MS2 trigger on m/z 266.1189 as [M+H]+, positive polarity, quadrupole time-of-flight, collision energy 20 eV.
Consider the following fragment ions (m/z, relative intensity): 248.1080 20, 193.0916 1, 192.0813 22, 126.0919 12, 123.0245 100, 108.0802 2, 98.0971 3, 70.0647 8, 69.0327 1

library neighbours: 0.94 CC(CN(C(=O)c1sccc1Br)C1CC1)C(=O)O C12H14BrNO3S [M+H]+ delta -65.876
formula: C14H16FNO3
fragments: 248.1080 C14H15FNO2+; 126.0919 C7H12NO+; 123.0245 C7H4FO+
neutral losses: H2O (water) to 248.1080
groups: carboxylic acid, amide, benzene ring, aryl fluoride
smiles: CC(CN(C(=O)c1ccccc1F)C1CC1)C(=O)O
name: 3-[N-cyclopropyl-1-(2-fluorophenyl)formamido]-2-methylpropanoic acid
